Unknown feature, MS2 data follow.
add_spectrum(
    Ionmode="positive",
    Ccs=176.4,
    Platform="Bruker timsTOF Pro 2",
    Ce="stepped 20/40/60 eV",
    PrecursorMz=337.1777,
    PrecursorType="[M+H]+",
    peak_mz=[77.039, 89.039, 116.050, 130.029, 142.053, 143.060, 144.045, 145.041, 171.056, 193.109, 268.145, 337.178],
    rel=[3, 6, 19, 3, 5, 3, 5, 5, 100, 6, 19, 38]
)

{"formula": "C18H20N6O", "smiles": "O=C(c1ccnn1-c1ccccc1)N1CCCC(Cn2cncn2)C1", "name": "1-(1-phenyl-1H-pyrazole-5-carbonyl)-3-[(1H-1,2,4-triazol-1-yl)methyl]piperidine"}
